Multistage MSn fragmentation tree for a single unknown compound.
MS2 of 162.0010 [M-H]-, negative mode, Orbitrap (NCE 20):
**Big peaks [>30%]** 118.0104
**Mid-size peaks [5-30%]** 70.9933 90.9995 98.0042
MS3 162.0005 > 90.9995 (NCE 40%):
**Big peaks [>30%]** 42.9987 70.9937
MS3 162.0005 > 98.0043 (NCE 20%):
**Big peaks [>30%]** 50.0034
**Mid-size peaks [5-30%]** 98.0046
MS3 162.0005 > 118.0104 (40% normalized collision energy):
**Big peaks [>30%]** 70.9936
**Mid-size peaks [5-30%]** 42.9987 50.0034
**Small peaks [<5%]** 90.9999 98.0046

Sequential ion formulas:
C5H2F2NO3- -(CHFO2)-> C4HFNO-
C5H2F2NO3- -(CO2)-> C4H2F2NO-
formula	C5H3F2NO3
name	4-(difluoromethyl)-1,3-oxazole-5-carboxylic acid
smiles	c1(C(=O)O)ocnc1C(F)F
